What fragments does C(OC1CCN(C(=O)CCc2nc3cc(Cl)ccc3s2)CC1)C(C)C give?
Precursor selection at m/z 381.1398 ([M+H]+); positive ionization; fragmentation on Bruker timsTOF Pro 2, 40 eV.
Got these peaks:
Abundant [>30%]: 223.9938 [C10H7ClNOS+]. Less abundant [5-30%]: 181.9831 [C8H5ClNS+] 195.9987 [C9H7ClNS+]. Low abundance [<5%]: 84.0809 [C5H10N+].
